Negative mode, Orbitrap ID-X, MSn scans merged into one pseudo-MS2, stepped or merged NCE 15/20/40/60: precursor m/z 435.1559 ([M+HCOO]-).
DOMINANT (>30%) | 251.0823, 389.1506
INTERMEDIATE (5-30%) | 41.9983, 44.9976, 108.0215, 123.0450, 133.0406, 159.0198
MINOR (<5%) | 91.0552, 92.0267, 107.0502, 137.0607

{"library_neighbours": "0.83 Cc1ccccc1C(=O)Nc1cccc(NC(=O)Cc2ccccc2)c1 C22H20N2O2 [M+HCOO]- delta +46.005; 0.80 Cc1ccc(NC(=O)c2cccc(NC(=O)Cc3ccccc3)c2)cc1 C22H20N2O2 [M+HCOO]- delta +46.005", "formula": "C23H22N2O4", "fragments": "389.1506 C23H21N2O4-; 251.0823 C15H11N2O2-; 159.0198 C8H3N2O2-; 133.0406 C7H5N2O-; 41.9983 CNO-", "smiles": "COc1cccc(OC)c1C(=O)Nc1cccc(NC(=O)c2ccccc2C)c1", "name": "2,6-dimethoxy-N-{3-[(2-methylbenzoyl)amino]phenyl}benzamide"}
